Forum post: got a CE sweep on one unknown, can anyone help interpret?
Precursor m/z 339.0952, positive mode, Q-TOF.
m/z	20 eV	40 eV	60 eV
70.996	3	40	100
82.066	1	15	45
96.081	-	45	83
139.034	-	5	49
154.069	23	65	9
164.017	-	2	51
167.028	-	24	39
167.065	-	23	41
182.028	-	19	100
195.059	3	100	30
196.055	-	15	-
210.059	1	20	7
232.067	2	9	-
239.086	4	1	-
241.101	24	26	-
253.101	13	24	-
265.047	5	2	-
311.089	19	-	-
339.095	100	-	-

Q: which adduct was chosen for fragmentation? [M+H]+. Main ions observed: 253.101 C12H17N2O2S+, 241.101 C11H17N2O2S+, 210.059 C10H12NO2S+, 195.059 C9H11N2OS+, 182.028 C8H8NO2S+, 167.065 C8H11N2S+, 164.017 C8H6NOS+, 154.069 C8H12NS+. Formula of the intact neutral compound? C14H18N4O2S2. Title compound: ethyl 2-{1-[(1,2,3-thiadiazol-4-yl)methyl]piperidin-4-yl}-1,3-thiazole-4-carboxylate. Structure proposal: C1CC(c2nc(C(=O)OCC)cs2)CCN1Cc1csnn1.
